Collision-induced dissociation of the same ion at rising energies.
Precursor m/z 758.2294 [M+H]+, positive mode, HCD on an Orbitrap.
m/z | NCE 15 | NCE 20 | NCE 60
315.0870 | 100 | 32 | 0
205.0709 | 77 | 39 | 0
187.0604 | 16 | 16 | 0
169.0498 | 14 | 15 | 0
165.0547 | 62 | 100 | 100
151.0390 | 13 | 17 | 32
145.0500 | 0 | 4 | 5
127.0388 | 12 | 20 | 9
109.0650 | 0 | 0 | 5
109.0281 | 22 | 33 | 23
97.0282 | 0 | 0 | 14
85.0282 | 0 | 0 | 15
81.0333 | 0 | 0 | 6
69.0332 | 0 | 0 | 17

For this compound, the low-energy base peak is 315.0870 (C17H15O6+) and the high-energy base peak is 165.0547 (C9H9O3+).
1. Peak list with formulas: 315.0870 C17H15O6+; 205.0709 C8H13O6+; 187.0604 C8H11O5+; 169.0498 C8H9O4+; 165.0547 C9H9O3+; 151.0390 C8H7O3+; 127.0388 C6H7O3+; 109.0281 C6H5O2+
2. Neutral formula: C36H39NO17
3. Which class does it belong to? Tannins / Hydrolyzable tannins
4. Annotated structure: COc1cc(C)c(C(=O)Oc2cc(C)c(C(=O)Oc3cc(C)c(C(=O)NC(C)C(=O)O)c(O)c3)c(OC3OC(CO)C(O)C(O)C3OC(C)=O)c2)c(O)c1
5. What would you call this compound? Amidepsine I
